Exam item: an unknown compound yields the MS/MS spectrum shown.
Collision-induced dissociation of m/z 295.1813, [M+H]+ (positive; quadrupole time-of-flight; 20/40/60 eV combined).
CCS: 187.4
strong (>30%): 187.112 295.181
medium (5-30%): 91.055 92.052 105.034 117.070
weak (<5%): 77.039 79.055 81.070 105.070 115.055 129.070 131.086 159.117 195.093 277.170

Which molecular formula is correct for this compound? C19H22N2O. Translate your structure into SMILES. O=C(NCc1cccnc1)c1ccc(C2CCCCC2)cc1.
